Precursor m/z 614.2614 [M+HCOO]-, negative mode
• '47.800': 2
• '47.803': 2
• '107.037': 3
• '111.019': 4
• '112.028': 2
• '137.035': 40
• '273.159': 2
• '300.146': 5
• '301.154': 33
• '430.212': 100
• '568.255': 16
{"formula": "C32H35N5O5", "fragments": "568.255 C32H34N5O5-; 430.212 C26H28N3O3-; 301.154 C17H21N2O3-; 137.035 C6H5N2O2-", "groups": "amide, methoxy, nitro, urea, benzene ring, indole", "name": "ML-18", "smiles": "COc1ccc(C2(CNC(=O)C(Cc3c[nH]c4ccccc34)NC(=O)Nc3ccc([N+](=O)[O-])cc3)CCCCC2)cc1", "instrument": "Orbitrap ID-X", "collision_energy": "merged NCE 15/20/60"}
